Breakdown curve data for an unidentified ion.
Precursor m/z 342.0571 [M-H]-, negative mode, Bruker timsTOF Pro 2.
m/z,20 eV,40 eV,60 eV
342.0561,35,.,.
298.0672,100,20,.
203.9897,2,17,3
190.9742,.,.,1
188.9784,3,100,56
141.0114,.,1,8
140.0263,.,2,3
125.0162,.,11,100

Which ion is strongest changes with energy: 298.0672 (C14H17ClNO2S-) at the low end, 125.0162 (C7H6Cl-) at the high end.
{"fragments": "298.0672 C14H17ClNO2S-; 203.9897 C7H7ClNO2S-; 188.9784 C7H6ClO2S-; 125.0162 C7H6Cl-", "formula": "C15H18ClNO4S", "smiles": "Cc1cc(S(=O)(=O)N2CC(C(=O)O)C(C3CC3)C2)ccc1Cl"}
